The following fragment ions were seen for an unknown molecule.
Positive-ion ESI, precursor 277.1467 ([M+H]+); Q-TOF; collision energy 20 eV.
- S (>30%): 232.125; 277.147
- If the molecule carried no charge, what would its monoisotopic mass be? 276.1386
- Formula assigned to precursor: C14H18FN4O+
- Annotated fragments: 232.125 C13H15FN3+
- What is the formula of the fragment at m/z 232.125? C13H15FN3+
- Neutral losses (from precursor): CH3NO (formamide (or NH3 + CO)) to 232.125
- Which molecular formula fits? C14H17FN4O
- Calculate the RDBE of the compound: 8
- functional_groups: amide, tertiary amine, aniline nitrogen, nitrile, benzene ring, aryl fluoride
- Structure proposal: N#Cc1c(F)cccc1N1CCCN(CC(N)=O)CC1
